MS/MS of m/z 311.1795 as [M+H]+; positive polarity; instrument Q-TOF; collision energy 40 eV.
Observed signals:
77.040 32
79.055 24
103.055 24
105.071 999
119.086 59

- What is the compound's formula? C16H26N2O2S
- Assigned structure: O=S(N)(=O)C1CCN(Cc2ccccc2CC(C)C)CC1
